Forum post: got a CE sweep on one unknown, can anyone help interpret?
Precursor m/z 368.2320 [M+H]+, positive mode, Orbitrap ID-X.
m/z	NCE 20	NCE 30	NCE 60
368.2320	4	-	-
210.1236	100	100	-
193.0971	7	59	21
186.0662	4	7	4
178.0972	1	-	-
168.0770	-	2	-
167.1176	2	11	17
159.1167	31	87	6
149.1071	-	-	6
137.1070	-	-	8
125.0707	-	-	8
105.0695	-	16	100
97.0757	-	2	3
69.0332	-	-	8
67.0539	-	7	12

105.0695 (C8H9+) becomes the base peak at high energy, while 210.1236 (C10H16N3O2+) holds that role at low energy.
- Fragment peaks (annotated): 210.1236 C10H16N3O2+, 193.0971 C10H13N2O2+, 167.1176 C9H15N2O+, 159.1167 C12H15+, 105.0695 C8H9+, 67.0539 C5H7+
- Molecular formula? C22H29N3O2
- Output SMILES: C1CC(C(=O)NC2(c3cccc(C)c3)CCCC2)C(c2nccn2CC)O1
